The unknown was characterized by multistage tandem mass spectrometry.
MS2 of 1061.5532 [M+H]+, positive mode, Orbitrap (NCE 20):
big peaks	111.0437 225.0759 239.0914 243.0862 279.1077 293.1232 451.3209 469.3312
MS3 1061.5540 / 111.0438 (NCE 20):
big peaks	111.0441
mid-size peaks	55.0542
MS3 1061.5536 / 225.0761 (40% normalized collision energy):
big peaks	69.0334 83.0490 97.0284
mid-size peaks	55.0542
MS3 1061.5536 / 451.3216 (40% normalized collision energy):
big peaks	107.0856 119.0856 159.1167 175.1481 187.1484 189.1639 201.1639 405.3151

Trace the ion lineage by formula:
C52H85O22+, minus C46H78O20 gives C6H7O2+
C52H85O22+, minus C22H42O19 gives C30H43O3+
Formula	C52H84O22
Class	Triterpenoids
Smiles	CC1OC(OC2C(O)COC(OC3C(C)OC(OC4C(OC(=O)C56CCC(C)(C)CC5C5=CCC7C8(C)CC(O)C(O)C(C)(CO)C8C(O)CC7(C)C5(C)CC6)OCC(O)C4O)C(O)C3O)C2O)C(O)C(O)C1O
